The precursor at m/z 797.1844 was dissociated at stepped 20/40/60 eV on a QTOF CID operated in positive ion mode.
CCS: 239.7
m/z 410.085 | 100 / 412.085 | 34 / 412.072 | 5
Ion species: [2M+Na]+
Deduce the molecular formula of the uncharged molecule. C17H17ClF3N3O2
